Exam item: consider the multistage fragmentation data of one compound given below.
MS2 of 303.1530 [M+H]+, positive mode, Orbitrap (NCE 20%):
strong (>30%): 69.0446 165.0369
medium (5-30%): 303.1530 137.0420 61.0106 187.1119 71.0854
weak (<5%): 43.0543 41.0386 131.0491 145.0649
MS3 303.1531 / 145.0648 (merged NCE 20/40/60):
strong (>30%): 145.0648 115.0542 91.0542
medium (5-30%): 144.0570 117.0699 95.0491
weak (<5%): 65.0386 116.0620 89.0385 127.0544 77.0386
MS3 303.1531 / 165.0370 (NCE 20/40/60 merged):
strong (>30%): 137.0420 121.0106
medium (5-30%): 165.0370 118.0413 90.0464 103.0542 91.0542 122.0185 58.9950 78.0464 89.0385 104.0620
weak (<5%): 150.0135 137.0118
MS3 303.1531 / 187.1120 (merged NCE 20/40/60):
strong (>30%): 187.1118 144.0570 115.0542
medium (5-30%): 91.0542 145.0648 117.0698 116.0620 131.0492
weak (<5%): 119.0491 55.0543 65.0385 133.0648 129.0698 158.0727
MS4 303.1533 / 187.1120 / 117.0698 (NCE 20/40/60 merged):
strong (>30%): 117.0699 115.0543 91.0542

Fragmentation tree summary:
C17H23N2OS+, minus C7H14N2S gives C10H9O+
C17H23N2OS+, minus C8H14N2 gives C9H9OS+
C17H23N2OS+, minus C4H8N2S gives C13H15O+, minus C4H6O gives C9H9+
What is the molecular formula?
C17H22N2OS
Write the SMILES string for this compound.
CCCCCOc1ccccc1C(=CSC)n1ccnc1
Record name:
Neticonazole
